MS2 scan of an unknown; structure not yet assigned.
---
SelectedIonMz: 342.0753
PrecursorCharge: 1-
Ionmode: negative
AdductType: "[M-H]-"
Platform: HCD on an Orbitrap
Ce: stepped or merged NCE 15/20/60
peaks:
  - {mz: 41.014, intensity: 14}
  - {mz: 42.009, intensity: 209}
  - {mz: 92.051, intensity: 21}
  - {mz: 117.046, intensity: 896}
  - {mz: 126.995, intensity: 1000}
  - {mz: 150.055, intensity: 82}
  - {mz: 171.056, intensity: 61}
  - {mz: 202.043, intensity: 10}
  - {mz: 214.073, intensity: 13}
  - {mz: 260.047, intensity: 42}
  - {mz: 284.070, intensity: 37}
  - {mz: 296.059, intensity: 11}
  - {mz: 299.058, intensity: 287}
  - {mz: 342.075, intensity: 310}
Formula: C16H14ClN5O2
Smiles: O=C(COc1ccc(Cl)cc1)NCc1nnnn1-c1ccccc1
